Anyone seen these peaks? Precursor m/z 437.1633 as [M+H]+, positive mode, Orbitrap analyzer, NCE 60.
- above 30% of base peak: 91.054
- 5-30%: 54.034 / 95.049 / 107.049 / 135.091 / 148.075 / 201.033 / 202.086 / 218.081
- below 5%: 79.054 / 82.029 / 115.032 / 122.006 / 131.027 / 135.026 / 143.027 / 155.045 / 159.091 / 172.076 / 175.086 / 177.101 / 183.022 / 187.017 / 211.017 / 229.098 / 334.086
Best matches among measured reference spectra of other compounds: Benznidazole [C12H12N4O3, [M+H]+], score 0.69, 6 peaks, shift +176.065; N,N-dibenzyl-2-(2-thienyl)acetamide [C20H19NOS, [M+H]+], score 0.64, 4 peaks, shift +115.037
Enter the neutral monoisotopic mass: 436.1569
Suggest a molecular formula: C23H24N4O3S
Formula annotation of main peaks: 148.075 C9H10NO+, 91.054 C7H7+, 54.034 C3H4N+
Characteristic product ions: 91.054 = benzyl/tropylium
Inferred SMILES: Cc1ccc(NC(=O)c2cnc(SCC(=O)NCc3ccccc3)n(C)c2=O)cc1C
